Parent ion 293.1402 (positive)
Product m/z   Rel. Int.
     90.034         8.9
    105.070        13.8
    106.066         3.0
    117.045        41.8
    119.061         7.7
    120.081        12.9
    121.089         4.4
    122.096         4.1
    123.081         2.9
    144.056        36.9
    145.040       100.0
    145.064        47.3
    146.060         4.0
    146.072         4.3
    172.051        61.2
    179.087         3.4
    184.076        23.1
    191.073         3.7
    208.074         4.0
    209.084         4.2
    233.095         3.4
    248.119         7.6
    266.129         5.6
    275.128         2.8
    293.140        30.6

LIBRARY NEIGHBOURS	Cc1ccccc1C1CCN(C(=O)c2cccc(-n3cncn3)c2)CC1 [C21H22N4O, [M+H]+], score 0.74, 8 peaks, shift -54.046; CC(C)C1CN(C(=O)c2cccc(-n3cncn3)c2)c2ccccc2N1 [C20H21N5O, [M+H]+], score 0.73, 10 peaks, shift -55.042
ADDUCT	[M+H]+
CANDIDATE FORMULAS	C11H21ClF4N2 (-0.1 ppm), C17H16N4O (+1.8 ppm), C13H22ClFN2O2 (-8.4 ppm); 25 CHNOPSFCl formulas within 10 ppm
FORMULA	C17H16N4O
FRAGMENTS	172.051 C9H6N3O+; 144.056 C8H6N3+; 120.081 C8H10N+; 105.070 C8H9+; 90.034 C6H4N+
SMILES	Cc1ccc(C)c(NC(=O)c2cccc(-n3cncn3)c2)c1
NAME	N-(2,5-dimethylphenyl)-3-(1H-1,2,4-triazol-1-yl)benzamide
INSTRUMENT	Bruker timsTOF Pro 2
COLLISION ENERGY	40 eV
CCS	184.1
